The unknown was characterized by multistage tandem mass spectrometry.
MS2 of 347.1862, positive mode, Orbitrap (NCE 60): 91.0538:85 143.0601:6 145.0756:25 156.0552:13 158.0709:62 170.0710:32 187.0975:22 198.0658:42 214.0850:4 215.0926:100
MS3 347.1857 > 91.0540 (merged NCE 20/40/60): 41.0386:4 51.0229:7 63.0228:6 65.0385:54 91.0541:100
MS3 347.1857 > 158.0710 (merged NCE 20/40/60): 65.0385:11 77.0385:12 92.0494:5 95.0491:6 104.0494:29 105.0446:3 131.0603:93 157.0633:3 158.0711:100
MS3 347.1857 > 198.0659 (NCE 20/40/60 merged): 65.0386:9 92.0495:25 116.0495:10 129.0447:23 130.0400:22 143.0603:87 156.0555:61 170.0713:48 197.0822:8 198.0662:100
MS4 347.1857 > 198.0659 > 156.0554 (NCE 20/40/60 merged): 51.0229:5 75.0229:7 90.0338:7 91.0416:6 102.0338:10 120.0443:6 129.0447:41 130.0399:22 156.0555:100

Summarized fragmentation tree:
C21H23N4O+ -(C14H16N4O)-> C7H7+
C21H23N4O+ -(C12H15NO)-> C9H8N3+
C21H23N4O+ -(C10H15N)-> C11H8N3O+ -(C2H2O)-> C9H6N3+
Question: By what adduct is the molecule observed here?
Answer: [M+H]+
Question: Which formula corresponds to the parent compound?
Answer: C21H22N4O
Question: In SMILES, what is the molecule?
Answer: CC(CCc1ccccc1)N1CC(O)=C(c2nc3ccccc3[nH]2)C1=N
